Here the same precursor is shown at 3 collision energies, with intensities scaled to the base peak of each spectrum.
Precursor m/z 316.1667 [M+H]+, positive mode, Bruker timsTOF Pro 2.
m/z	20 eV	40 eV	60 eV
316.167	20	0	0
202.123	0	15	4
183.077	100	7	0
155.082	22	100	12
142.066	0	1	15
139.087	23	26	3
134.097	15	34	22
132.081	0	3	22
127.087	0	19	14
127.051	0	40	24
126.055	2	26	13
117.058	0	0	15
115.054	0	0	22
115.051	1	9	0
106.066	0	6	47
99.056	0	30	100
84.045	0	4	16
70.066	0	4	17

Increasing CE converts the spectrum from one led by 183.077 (C8H11N2O3+) to one led by 99.056 (C4H7N2O+).
Best-fit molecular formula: C17H21N3O3
Elucidated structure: CC1Cc2ccccc2N1C(=O)CCCN1C(=O)CN(C)C1=O
